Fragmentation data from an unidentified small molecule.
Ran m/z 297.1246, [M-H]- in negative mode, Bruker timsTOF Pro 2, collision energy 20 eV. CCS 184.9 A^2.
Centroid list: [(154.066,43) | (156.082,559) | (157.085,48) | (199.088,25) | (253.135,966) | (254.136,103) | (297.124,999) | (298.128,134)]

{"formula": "C17H18N2O3", "smiles": "Cn1c(C(=O)N2CCC(C(=O)O)C2)ccc1-c1ccccc1"}
